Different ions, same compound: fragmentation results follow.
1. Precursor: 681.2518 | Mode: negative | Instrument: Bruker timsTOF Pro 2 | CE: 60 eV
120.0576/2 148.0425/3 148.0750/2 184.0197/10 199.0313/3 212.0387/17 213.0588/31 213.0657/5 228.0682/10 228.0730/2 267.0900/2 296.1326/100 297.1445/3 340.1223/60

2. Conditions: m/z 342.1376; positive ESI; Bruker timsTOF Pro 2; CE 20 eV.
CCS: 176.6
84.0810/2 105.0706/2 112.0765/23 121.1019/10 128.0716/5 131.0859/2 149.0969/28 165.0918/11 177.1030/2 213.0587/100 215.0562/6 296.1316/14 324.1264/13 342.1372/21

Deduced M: 341.1295 from 681.2518 as [2M-H]-; 341.1303 from 342.1376 as [M+H]+.
1. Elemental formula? C16H23NO5S
2. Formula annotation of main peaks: from the [M+H]+ precursor, 324.1264 C16H22NO4S+, 296.1316 C15H22NO3S+, 213.0587 C10H13O3S+, 149.0969 C10H13O+, 112.0765 C6H10NO+
3. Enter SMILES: CCOc1ccc(S(=O)(=O)N2CCC(C(=O)O)CC2)c(C)c1C
